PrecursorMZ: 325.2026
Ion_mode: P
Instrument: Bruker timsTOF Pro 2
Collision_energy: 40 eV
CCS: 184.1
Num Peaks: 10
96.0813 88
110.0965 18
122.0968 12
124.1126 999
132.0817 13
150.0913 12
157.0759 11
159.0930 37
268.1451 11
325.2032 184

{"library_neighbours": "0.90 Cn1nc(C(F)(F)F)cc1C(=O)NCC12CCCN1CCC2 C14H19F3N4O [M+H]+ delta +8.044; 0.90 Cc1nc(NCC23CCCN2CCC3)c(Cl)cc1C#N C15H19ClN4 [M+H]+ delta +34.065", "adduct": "[M+H]+", "neutral_mass": "324.1950", "candidate_formulas": "C19H24N4O (+1.0 ppm), C14H30FN2O3P (-7.7 ppm), C16H34ClO2P (-9.8 ppm); 25 CHNOPSFCl formulas within 10 ppm", "formula": "C19H24N4O", "rdbe": "10", "smiles": "c1cc2c(c(-c3noc(C45CCCN(CCC4)C5)n3)n1)CCCC2"}
